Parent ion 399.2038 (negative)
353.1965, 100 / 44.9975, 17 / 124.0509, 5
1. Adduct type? [M+HCOO]-
2. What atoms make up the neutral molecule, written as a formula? C20H26N4O2
3. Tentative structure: Cc1cc(C(=O)N2CCC(O)(c3ccccc3)C(N3CCCC3)C2)n[nH]1
4. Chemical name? 1-(3-METHYL-1H-PYRAZOLE-5-CARBONYL)-4-PHENYL-3-(PYRROLIDIN-1-YL)PIPERIDIN-4-OL
5. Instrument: Orbitrap ID-X
6. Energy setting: NCE 20
